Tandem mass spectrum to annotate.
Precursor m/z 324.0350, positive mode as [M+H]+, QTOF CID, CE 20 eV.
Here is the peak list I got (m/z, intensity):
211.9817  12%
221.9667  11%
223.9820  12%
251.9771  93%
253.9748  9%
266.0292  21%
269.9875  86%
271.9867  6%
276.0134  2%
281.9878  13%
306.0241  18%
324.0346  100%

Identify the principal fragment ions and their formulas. 306.0241 C13H13BrN3O+, 281.9878 C10H9BrN3O2+, 269.9875 C9H9BrN3O2+, 266.0292 C11H13BrN3+, 251.9771 C9H7BrN3O+
Fragment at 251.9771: C9H7BrN3O+
In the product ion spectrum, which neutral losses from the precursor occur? H2O (water) to 306.0241
Which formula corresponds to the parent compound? C13H14BrN3O2
IHD? 8
Which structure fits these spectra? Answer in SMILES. O=C(COCC1CC1)Nc1cc(Br)c2cc[nH]c2n1
